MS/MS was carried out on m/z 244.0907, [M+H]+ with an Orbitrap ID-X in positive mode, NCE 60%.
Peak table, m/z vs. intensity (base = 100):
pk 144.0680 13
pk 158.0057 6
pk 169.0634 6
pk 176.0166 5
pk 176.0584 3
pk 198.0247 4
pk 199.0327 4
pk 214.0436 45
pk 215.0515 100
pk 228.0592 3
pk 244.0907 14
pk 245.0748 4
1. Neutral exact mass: 243.0830
2. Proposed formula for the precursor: C13H14N3S+
3. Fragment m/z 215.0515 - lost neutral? C2H5
4. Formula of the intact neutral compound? C13H13N3S
5. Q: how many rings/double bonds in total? 9
6. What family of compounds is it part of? Quinolines and derivatives / Aminoquinolines and derivatives
7. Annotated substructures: aniline nitrogen, benzene ring, pyridine, thiazole
8. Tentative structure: CCCc1nc2c(N)nc3ccccc3c2s1
